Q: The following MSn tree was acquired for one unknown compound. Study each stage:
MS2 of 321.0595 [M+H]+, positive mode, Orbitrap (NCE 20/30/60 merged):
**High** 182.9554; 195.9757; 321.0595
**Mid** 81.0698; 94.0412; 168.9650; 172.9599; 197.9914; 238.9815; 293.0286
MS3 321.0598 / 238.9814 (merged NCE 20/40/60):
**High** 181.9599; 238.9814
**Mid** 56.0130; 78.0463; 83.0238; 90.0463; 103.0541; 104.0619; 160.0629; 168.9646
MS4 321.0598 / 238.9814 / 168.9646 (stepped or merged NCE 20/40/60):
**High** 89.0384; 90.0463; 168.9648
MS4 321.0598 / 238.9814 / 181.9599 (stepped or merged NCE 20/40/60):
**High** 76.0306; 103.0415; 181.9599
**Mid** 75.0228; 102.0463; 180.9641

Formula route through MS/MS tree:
C15H18BrN2O+, minus C6H10 gives C9H8BrN2O+, minus C2H3NO gives C7H5BrN+
formula	C15H17BrN2O
smiles	CC(=NNC(=O)C1CC12CCC2)c1ccc(Br)cc1
